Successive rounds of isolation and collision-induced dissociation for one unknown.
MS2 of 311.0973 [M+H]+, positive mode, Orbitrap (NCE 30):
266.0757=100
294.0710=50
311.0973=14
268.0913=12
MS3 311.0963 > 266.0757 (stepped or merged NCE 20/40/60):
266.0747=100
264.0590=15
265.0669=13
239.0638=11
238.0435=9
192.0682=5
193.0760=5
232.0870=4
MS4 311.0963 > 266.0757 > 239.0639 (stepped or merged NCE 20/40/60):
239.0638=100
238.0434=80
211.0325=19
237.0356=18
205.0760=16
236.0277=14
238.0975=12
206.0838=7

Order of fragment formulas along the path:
C16H15N4OS+ -(CH3NO)-> C15H12N3S+ -(CHN)-> C14H11N2S+
{"formula": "C16H14N4OS", "smiles": "c1(-c2cccnc2)c(C#N)c(SCC(N)=O)nc2c1CCC2", "name": "2-{[3-cyano-4-(3-pyridinyl)-6,7-dihydro-5H-cyclopenta[b]pyridin-2-yl]sulfanyl}acetamide"}
